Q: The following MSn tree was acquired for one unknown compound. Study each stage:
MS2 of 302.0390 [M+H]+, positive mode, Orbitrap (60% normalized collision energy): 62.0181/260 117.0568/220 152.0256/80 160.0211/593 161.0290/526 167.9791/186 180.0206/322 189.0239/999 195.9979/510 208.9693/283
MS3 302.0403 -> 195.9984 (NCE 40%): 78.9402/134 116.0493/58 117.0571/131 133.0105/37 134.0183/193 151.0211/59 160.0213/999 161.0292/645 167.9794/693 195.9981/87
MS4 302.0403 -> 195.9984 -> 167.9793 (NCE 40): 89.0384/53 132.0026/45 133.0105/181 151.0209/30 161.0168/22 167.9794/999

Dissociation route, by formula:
C16H13ClNOS+ -(C7H6O)-> C9H7ClNS+ -(CH2N)-> C8H5ClS+
{"formula": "C16H12ClNOS", "name": "4-chloro-1-methyl-3-(phenylsulfanyl)-2(1H)-quinolinone", "smiles": "Cn1c(=O)c(Sc2ccccc2)c(Cl)c2ccccc21"}
